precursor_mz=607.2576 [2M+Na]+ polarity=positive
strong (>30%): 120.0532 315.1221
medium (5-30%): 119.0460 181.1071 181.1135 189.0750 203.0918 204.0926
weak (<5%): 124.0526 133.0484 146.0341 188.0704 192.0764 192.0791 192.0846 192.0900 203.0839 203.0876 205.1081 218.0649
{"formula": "C14H17FN4O2", "fragments": "189.0750 C7H10N4NaO+; 120.0532 C4H7N3Na+", "smiles": "CC(CNC(=O)Nc1ccn(C)n1)Oc1ccccc1F", "instrument": "Bruker timsTOF Pro 2", "collision_energy": "60 eV", "ccs": "244.1"}
